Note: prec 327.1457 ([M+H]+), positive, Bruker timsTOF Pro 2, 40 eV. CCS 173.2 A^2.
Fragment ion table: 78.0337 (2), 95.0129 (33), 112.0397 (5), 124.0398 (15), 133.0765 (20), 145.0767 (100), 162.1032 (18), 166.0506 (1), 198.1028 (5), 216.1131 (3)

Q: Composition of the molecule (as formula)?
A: C17H18N4O3
Q: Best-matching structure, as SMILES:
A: O=C(CCNC(=O)c1ccco1)NCCc1cn2ccccc2n1
Q: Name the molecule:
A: 3-[(furan-2-yl)formamido]-N-(2-{imidazo[1,2-a]pyridin-2-yl}ethyl)propanamide
